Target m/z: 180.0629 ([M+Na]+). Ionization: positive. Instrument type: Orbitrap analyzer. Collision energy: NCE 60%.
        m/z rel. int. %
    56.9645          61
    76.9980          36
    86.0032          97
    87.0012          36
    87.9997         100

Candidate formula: C7H11NO3. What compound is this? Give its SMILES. CN(C)C(=O)C1CC1C(=O)O.
